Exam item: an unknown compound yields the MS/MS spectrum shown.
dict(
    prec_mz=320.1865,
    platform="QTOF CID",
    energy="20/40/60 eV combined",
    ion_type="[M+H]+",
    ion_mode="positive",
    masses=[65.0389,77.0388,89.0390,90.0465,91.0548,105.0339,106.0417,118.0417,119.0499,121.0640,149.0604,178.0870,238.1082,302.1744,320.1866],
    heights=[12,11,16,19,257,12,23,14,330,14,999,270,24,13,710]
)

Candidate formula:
C18H25NO4
Structure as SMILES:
C1C(O)C(O)CC2(CCCC2)N1Cc1cccc(C(=O)OC)c1
